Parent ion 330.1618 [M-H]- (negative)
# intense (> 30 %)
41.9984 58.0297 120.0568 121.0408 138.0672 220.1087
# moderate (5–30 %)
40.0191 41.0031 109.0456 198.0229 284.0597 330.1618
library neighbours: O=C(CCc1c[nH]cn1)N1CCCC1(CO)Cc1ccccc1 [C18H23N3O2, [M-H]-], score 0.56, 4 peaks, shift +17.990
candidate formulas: C13H23ClFN7 (+1.0 ppm), C18H22FN3O2 (-1.6 ppm), C20H26ClNO (-3.7 ppm); 17 CHNOPSFCl formulas within 5 ppm
formula: C18H22FN3O2
name: 1-{4-[(2-fluorophenyl)methyl]-4-hydroxypiperidin-1-yl}-3-(1H-imidazol-4-yl)propan-1-one
smiles: O=C(CCc1cnc[nH]1)N1CCC(O)(Cc2ccccc2F)CC1
instrument: Orbitrap ID-X, MSn scans merged into one pseudo-MS2
collision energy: NCE 15/20/40/60 merged
